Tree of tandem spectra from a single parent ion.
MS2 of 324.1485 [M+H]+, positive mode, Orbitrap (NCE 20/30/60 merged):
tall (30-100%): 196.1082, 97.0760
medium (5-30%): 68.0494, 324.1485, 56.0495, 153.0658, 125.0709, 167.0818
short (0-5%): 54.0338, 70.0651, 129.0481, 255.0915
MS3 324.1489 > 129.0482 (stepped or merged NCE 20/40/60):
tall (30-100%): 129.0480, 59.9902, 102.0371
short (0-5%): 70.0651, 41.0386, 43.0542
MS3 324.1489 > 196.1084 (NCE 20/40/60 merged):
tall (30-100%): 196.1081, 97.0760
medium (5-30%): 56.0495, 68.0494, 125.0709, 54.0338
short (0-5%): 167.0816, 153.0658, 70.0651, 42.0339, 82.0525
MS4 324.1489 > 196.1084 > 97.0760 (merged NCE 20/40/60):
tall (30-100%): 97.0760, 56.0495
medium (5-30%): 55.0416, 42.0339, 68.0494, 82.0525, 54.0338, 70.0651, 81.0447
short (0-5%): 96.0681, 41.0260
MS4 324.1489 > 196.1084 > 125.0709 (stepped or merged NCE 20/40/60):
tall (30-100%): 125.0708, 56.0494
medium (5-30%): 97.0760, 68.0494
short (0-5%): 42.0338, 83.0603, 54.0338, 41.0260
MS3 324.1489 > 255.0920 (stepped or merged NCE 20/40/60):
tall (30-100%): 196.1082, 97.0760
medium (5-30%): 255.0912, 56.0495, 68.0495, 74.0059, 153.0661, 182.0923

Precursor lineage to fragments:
C14H22N5O2S+ -(C9H13N3O2)-> C5H9N2S+
C14H22N5O2S+ -(C5H8N2S)-> C9H14N3O2+ -(C4H5NO2)-> C5H9N2+
C14H22N5O2S+ -(C5H8N2S)-> C9H14N3O2+ -(C3H5NO)-> C6H9N2O+
C14H22N5O2S+ -(C4H7N)-> C10H15N4O2S+
Formula	C14H21N5O2S
Smiles	CCN1C(=O)C2CN(Cc3nc(C(C)C)ns3)CCN2C1=O
